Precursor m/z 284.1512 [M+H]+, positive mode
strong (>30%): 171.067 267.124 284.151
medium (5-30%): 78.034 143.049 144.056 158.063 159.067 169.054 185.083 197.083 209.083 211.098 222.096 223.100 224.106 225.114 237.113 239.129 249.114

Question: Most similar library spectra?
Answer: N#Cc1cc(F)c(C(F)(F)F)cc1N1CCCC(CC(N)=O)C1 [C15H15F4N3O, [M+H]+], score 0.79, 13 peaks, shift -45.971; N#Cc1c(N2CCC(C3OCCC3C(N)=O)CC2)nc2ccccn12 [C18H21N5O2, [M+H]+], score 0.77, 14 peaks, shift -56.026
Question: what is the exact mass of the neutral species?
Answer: 283.1433
Question: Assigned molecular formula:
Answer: C15H17N5O
Question: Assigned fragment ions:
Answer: 267.124 C15H15N4O+, 211.098 C12H11N4+, 185.083 C10H9N4+, 171.067 C9H7N4+, 78.034 C5H4N+
Question: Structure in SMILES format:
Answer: N#Cc1c(N2CCCC(CC(N)=O)C2)nc2ccccn12
Question: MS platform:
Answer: Bruker timsTOF Pro 2
Question: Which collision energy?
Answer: stepped 20/40/60 eV
Question: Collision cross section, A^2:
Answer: 163.1
